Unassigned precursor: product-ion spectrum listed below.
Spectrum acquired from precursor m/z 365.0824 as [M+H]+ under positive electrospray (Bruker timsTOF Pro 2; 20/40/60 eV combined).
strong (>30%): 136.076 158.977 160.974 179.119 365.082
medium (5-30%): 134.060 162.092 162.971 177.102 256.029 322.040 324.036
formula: C18H18Cl2N2O2
groups: amide, phenol, aniline nitrogen, benzene ring, piperazine, aryl chloride
smiles: O=C(Cc1ccc(Cl)cc1Cl)N1CCN(c2ccc(O)cc2)CC1
